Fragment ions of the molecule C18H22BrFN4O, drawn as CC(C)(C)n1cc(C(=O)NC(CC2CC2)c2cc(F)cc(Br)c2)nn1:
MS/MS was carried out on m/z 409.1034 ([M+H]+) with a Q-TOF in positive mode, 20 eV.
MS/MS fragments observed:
113.047 86 C3H5N4O+
162.084 25 C11H11F+
169.109 23 C7H13N4O+
186.956 14 C7H5BrF+
241.003 25 C11H11BrF+
296.979 81 C10H7BrFN4O+
353.042 100 C14H15BrFN4O+
409.105 26 C18H23BrFN4O+
